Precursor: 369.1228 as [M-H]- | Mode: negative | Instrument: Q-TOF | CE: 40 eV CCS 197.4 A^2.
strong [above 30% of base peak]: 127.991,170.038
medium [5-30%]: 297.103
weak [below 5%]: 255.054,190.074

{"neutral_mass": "370.1295", "candidate_formulas": "C17H23ClN2O5 (+1.4 ppm), C13H24F2N4O2S2 (-2.2 ppm), C14H24ClF5O3 (-9.0 ppm); 106 CHNOPSFCl formulas within 10 ppm", "formula": "C17H23ClN2O5", "smiles": "CC(C)Oc1ncc(C(=O)N(CCC(=O)O)C2CCOCC2)cc1Cl"}
